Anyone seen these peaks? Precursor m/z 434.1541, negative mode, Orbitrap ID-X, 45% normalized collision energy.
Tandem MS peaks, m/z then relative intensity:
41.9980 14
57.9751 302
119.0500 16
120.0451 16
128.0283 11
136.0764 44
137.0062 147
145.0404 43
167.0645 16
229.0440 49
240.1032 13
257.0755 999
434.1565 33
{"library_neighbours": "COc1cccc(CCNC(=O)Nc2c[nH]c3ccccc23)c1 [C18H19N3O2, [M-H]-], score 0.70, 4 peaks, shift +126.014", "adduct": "[M-H]-", "formula": "C24H25N3O3S", "fragments": "257.0755 C14H13N2OS-; 229.0440 C12H9N2OS-; 136.0764 C8H10NO-", "smiles": "COc1ccccc1CCNC(=O)C1CCCc2sc(NC(=O)c3ccccc3)nc21"}
